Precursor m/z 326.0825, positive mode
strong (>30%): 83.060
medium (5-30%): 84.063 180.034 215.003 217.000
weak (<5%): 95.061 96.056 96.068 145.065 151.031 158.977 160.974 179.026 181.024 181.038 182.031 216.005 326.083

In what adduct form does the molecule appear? [M+H]+. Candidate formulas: C15H17Cl2N3O (+1.1 ppm), C9H18ClF2NO7 (+3.8 ppm), C10H17Cl2F4N3 (+5.1 ppm), C10H16F5NO3S (-5.8 ppm); 76 CHNOPSFCl formulas within 10 ppm. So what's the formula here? C15H17Cl2N3O. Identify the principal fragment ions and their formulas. 215.003 C10H9Cl2O+, 179.026 C10H8ClO+, 145.065 C10H9O+, 95.061 C5H7N2+, 83.060 C4H7N2+. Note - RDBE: 8. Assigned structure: Cn1cncc1CNC1CCCOc2c1ccc(Cl)c2Cl. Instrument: Bruker timsTOF Pro 2. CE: 40 eV. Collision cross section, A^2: 164.3.
